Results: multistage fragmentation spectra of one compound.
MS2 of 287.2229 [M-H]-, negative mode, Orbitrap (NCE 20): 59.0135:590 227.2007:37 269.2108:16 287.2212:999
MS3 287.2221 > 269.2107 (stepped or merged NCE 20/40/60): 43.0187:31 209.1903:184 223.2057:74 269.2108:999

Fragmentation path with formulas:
C16H31O4- -(H2O)-> C16H29O3-
Q: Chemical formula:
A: C16H32O4
Q: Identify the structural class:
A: Fatty acids and conjugates
Q: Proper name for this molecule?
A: 3,15-dihydroxyhexadecanoic acid
Q: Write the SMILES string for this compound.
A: CC(O)CCCCCCCCCCCC(O)CC(=O)O
